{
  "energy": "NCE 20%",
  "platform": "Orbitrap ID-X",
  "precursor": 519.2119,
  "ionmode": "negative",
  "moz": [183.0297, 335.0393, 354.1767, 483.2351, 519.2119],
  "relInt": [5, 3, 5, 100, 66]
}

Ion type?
[M+Cl]-
Predicted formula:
C24H32N6O5
Assign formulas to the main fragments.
483.2351 C24H31N6O5-; 354.1767 C15H24N5O5-
Parent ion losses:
ClH (hydrogen chloride) to 483.2351
double_bond_equivalents:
12
What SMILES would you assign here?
CC1NC(=O)CNC(=O)C(C(C)C)NC(=O)C(C)NC(=O)C(Cc2c[nH]c3ccccc23)NC1=O
